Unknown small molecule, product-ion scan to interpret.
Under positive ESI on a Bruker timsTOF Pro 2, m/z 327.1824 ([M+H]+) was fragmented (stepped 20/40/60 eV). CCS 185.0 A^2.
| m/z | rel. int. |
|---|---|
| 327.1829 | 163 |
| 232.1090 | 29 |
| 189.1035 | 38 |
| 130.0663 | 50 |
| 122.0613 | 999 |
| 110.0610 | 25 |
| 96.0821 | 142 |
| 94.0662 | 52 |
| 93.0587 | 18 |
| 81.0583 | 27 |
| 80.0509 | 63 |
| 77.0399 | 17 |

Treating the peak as [M+H]+ leaves a neutral of 327.1824 - 1.0073 = 326.1751 Da.
formula_candidates=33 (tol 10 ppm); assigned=C18H22N4O2; error=+2.6 ppm; rdbe=10
Fragment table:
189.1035 C11H13N2O+, loss of C7H10N2O
130.0663 C9H8N+, loss of C9H15N3O2
122.0613 C7H8NO+, loss of C11H15N3O
96.0821 C6H10N+, loss of C12H13N3O2
94.0662 C6H8N+, loss of C12H15N3O2
80.0509 C5H6N+, loss of C13H17N3O2
Putative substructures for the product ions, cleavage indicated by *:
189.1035 *CC1CC(=O)N(C)C1c1ccncc1
122.0613 *C(=O)c1c(C)ccn1C
96.0821 *c1c(C)ccn1C
94.0662 *c1c(C)ccn1C
Match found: C18H22N4O2 / c1cnccc1C1C(CNC(=O)c2c(C)ccn2C)CC(=O)N1C
